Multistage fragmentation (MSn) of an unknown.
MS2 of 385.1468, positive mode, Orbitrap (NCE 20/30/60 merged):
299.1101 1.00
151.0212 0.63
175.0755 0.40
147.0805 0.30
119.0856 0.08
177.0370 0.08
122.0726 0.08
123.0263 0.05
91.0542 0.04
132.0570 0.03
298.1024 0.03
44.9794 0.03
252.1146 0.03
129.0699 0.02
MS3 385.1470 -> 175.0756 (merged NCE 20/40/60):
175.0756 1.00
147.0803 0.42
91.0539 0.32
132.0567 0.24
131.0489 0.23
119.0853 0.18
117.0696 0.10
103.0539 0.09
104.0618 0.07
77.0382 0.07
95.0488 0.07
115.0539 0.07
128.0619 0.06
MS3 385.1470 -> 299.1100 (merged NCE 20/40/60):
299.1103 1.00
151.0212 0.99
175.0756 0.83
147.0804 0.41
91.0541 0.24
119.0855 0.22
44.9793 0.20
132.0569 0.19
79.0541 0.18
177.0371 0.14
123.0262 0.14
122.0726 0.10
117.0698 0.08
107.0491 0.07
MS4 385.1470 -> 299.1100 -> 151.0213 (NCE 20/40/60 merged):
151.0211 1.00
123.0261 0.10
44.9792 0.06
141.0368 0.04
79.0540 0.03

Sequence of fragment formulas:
C22H25O4S+ -(C11H14O2S)-> C11H11O2+
C22H25O4S+ -(C4H6O2)-> C18H19O2S+ -(C10H12O)-> C8H7OS+
Question: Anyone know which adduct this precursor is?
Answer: [M+H]+
Question: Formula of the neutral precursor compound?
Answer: C22H24O4S
Question: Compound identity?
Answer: Elafibranor
Question: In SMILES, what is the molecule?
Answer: CSc1ccc(C(=O)C=Cc2cc(C)c(OC(C)(C)C(=O)O)c(C)c2)cc1
